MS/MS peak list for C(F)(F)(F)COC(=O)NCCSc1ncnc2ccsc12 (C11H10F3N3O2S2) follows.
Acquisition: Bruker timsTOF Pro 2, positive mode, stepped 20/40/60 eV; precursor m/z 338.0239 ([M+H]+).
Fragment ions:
major, > 30 %:
168.989, 170.043, 338.024 [C11H11F3N3O2S2+]
moderate, 5–30 %:
83.011 [C2H2F3+], 106.047 [C4H6F2N+], 127.037, 141.978
minor, ≤ 5 %:
135.002 [C6H3N2S+]
